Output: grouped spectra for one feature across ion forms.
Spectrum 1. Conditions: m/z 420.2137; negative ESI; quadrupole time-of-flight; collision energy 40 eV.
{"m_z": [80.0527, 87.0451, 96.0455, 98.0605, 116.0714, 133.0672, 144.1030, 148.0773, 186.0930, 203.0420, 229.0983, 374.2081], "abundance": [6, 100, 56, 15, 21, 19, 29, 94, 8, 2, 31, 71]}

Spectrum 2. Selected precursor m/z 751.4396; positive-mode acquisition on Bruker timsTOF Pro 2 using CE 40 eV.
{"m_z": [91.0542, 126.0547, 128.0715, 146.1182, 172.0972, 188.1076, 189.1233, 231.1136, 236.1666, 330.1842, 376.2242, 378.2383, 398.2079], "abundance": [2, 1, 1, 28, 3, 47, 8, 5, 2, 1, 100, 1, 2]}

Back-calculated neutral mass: 375.2155 from 420.2137 as [M+HCOO]-, 375.2162 from 751.4396 as [2M+H]+.
1. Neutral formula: C20H29N3O4
2. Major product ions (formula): from the [2M+H]+ precursor, 376.2242 C20H30N3O4+, 231.1136 C13H15N2O2+, 189.1233 C8H17N2O3+, 188.1076 C12H14NO+, 146.1182 C7H16NO2+
3. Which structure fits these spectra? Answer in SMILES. CCOCC1CN(C(=O)NC2CC(=O)N(Cc3ccccc3)C2C)CCO1
